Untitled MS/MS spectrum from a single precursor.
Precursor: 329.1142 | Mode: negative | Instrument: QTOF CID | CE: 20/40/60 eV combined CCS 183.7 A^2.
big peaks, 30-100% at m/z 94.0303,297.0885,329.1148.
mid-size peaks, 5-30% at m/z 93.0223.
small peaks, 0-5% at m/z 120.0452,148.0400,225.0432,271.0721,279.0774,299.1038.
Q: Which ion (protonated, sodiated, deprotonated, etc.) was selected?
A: [M-H]-
Q: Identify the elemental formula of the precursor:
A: C17H17N2O5-
Q: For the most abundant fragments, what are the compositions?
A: 297.0885 C16H13N2O4-, 94.0303 C5H4NO-, 93.0223 C5H3NO-
Q: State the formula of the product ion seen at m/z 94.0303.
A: C5H4NO-
Q: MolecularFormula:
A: C17H18N2O5
Q: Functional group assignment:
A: amide, phenol, methoxy, benzene ring, pyridine
Q: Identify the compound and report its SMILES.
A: COCCN(Cc1ccc2c(c1)OCO2)C(=O)c1cc(O)ccn1
